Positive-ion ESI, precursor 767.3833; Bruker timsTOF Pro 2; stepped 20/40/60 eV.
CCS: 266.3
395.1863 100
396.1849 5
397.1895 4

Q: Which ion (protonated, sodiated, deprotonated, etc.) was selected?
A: [2M+Na]+
Q: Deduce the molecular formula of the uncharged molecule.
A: C20H25FN4O2
